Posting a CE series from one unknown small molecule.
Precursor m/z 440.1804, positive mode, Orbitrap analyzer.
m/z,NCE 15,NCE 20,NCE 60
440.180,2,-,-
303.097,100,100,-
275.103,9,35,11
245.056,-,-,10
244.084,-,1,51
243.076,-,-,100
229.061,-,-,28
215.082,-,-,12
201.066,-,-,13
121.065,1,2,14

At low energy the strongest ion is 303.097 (C15H15N2O5+), but at high energy 243.076 (C13H11N2O3+) outgrows it.
{"adduct": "[M+H]+", "fragments": "303.097 C15H15N2O5+, 275.103 C14H15N2O4+, 245.056 C12H9N2O4+, 244.084 C13H12N2O3+, 243.076 C13H11N2O3+, 229.061 C12H9N2O3+, 215.082 C12H11N2O2+, 201.066 C11H9N2O2+", "formula": "C23H25N3O6", "smiles": "COc1cccc(CNC(=O)Cn2nc(-c3cc(OC)c(OC)c(OC)c3)ccc2=O)c1"}
